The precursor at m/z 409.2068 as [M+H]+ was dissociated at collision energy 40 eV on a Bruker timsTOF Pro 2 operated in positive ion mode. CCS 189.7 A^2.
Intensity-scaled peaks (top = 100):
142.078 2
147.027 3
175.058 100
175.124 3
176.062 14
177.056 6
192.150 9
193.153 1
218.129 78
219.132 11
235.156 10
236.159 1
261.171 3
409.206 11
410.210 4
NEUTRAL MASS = 408.1984
PRECURSOR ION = C23H29N4OS+
FRAGMENTS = 261.171 C14H21N4O+, 235.156 C12H19N4O+, 218.129 C12H16N3O+, 192.150 C11H18N3+, 175.058 C11H11S+
FORMULA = C23H28N4OS
RDBE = 12
GROUPS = aniline nitrogen, urea, benzene ring, pyridine, piperidine, thiophene
SMILES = Cc1c(C(C)NC(=O)NCC2CCN(c3ccncc3)CC2)sc2ccccc12
NAME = 3-[(1R)-1-(3-methyl-1-benzothiophen-2-yl)ethyl]-1-{[1-(pyridin-4-yl)piperidin-4-yl]methyl}urea
